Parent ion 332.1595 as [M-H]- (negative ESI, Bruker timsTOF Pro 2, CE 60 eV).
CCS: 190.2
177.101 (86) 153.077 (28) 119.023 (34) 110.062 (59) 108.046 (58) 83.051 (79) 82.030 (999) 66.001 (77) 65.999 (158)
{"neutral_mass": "333.1664", "formula": "C15H22F3N3O2", "fragments": "83.051 C5H7O-, 82.030 C4H4NO-", "smiles": "CCc1noc(C)c1C(=O)NCC1CCN(CC(F)(F)F)CC1"}
